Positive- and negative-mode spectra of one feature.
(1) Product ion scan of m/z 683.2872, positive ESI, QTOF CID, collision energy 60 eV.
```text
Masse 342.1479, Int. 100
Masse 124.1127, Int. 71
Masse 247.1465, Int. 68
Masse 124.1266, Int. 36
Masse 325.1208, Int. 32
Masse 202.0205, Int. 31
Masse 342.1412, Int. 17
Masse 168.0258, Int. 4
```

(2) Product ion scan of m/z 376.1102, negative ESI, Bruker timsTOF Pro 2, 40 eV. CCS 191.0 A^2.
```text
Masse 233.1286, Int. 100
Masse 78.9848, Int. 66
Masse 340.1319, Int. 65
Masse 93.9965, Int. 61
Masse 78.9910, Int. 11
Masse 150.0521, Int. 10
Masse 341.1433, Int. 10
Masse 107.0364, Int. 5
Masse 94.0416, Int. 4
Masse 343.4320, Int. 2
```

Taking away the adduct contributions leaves 341.1400 from 683.2872 as [2M+H]+, 341.1408 from 376.1102 as [M+Cl]-.
{"formula": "C15H23N3O4S", "fragments": "from the [M+Cl]- precursor, 341.1433 C15H23N3O4S-; 340.1319 C15H22N3O4S-; 233.1286 C13H17N2O2-; 93.9965 CH4NO2S-; 78.9848 CH3O2S-", "smiles": "CS(=O)(=O)NCc1ccc(C(=O)NC2CC2C2CCNCC2)o1"}
